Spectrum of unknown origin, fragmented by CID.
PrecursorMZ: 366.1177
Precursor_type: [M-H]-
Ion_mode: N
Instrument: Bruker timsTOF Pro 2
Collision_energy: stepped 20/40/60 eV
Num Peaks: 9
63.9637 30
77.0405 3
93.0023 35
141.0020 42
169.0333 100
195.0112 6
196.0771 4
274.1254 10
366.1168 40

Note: [M-H]- assumed; M = 366.1177 + 1.0073 = 367.1250 Da.
10 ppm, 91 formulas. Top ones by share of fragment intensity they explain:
C18H22FNO4S -1.0 ppm, 100%
C21H21NO3S +2.1 ppm, 100%
C11H22FN7O2S2 -2.9 ppm, 100%
C11H19F2N7O3S +3.2 ppm, 100%
C12H26N5O2PS2 -4.3 ppm, 100%
Equal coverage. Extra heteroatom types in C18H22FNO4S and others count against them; C21H21NO3S stands (+2.1 ppm, RDBE 12).
Explained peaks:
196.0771 C13H10NO-, loss of C8H10O2S
195.0112 C9H7O3S-, loss of C12H13N
169.0333 C8H9O2S-, loss of C13H11NO
141.0020 C6H5O2S-, loss of C15H15NO
93.0023 C2H5O2S-, loss of C19H15NO
63.9637 O2S-, loss of C21H20NO
Fragment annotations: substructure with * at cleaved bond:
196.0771 *C(=O)NC(C)c1ccc2ccccc2c1
195.0112 *C(=O)c1ccccc1S(=O)(=O)CC
169.0333 *c1ccccc1S(=O)(=O)CC
141.0020 *c1ccccc1S(*)(=O)=O
Identification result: 2-(ethanesulfonyl)-N-[1-(naphthalen-2-yl)ethyl]benzamide (C21H21NO3S) with SMILES CCS(=O)(=O)c1ccccc1C(=O)NC(C)c1ccc2ccccc2c1.
